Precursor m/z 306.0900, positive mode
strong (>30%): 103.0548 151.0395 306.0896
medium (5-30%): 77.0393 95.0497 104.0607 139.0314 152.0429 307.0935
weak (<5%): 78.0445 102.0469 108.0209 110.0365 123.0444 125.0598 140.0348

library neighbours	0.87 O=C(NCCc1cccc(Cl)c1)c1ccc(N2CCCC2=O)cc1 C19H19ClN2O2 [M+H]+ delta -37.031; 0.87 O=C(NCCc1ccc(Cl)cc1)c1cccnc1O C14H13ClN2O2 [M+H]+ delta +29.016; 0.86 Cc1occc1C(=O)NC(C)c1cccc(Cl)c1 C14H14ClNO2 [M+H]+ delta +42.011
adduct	[M+H]+
formula	C16H16ClNO3
diagnostic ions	77.0393 = phenyl
groups	amide, phenol, methoxy, benzene ring, aryl chloride
smiles	O=C(NCCc1ccc(Cl)cc1)c1ccc(OC)cc1O
instrument	Bruker timsTOF Pro 2
collision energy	20/40/60 eV combined
ccs	168.5
